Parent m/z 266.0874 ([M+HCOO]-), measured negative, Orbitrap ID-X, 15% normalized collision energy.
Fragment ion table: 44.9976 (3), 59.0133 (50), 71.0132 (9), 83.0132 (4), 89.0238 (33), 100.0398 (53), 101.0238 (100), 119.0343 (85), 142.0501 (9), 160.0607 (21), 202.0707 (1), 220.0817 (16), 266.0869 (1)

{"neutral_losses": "CH2O2 (formic acid from the adduct) to 220.0817", "formula": "C8H15NO6", "smiles": "CC(=O)NC(C=O)C(O)C(O)C(O)CO"}
